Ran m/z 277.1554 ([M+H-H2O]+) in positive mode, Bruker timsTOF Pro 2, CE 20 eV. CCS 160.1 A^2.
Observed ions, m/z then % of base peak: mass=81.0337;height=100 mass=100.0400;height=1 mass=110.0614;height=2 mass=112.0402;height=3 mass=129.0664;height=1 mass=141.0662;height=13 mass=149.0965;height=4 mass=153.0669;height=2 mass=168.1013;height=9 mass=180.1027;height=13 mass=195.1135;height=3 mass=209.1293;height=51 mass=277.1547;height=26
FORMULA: C15H22N2O4
GROUPS: amide, lactam, alcohol, furan
SMILES: O=C1CC(C(=O)NCC(C)(O)CC)CN1Cc1ccco1
NAME: 1-[(furan-2-yl)methyl]-N-(2-hydroxy-2-methylbutyl)-5-oxopyrrolidine-3-carboxamide
